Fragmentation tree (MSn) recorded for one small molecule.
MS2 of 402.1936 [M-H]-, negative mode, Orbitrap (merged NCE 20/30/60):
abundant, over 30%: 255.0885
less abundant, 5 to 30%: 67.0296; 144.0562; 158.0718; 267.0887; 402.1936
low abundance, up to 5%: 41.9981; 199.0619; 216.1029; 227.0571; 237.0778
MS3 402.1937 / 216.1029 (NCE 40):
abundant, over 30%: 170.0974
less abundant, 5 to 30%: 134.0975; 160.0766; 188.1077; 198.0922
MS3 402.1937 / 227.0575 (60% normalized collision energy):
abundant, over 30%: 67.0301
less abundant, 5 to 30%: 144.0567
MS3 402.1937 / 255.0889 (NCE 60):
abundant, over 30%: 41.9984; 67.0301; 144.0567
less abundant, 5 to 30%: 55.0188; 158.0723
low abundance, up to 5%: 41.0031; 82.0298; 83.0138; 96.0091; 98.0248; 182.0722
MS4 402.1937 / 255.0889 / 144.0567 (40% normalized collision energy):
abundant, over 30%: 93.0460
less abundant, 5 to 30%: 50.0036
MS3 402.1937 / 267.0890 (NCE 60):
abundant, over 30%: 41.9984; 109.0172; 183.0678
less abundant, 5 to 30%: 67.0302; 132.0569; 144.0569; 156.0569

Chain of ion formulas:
C23H24N5O2-, minus C10H10N4 gives C13H14NO2-
C23H24N5O2-, minus C10H13N gives C13H11N4O2-, minus C5H5NO2 gives C8H6N3-
C23H24N5O2-, minus C9H13N gives C14H11N4O2-
Formula: C23H25N5O2
Smiles: Cc1cc(C)c(N2CC(C(=O)NCc3ccnc(-n4ccnc4)c3)CC2=O)c(C)c1
